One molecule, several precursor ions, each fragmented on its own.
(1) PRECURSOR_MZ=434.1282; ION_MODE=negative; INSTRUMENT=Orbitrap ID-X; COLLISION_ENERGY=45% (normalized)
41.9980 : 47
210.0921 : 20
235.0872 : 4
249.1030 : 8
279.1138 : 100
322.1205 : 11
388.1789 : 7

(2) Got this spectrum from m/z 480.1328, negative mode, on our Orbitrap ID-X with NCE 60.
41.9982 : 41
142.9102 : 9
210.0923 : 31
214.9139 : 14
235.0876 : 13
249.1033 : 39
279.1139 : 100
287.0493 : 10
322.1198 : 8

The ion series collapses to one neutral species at 435.1355 from 434.1282 as [M-H]-, 435.1346 from 480.1328 as [M+HCOO]-.
Question: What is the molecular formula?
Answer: C24H22ClN3O3
Question: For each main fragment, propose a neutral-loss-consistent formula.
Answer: from the [M-H]- precursor, 322.1205 C18H16N3O3-, 279.1138 C17H15N2O2-, 249.1030 C16H13N2O-, 210.0921 C14H12NO-, 41.9980 CNO-
Question: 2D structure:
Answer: Cc1ccc(C(=O)Nc2ccc(C(=O)NCCNC(=O)c3ccccc3Cl)cc2)cc1
